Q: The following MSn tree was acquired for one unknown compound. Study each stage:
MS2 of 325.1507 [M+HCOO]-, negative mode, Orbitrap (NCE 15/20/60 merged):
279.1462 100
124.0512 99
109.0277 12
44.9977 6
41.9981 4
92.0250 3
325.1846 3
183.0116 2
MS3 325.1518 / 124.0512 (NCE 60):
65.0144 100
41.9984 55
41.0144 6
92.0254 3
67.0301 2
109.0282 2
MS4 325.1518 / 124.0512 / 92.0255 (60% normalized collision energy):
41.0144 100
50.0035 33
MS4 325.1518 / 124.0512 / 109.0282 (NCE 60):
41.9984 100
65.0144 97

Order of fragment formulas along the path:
C14H21N4O5-, minus C9H15NO4 gives C5H6N3O-, minus CH4O gives C4H2N3-
C14H21N4O5-, minus C9H15NO4 gives C5H6N3O-, minus CH3 gives C4H3N3O-
formula: C13H20N4O3
smiles: COc1nccc(NC(=O)NC2CCOC(C)(C)C2)n1
name: 1-(2,2-dimethyloxan-4-yl)-3-(2-methoxypyrimidin-4-yl)urea
